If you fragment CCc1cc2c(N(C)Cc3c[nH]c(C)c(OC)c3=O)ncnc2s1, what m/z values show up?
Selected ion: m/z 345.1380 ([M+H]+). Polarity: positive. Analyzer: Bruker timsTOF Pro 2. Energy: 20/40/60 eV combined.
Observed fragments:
(80.050 | 3)|(109.053 | 4)|(137.048 | 5)|(152.071 | 35)|(164.028 | 3)|(179.052 | 14)|(194.075 | 100)|(345.139 | 9)
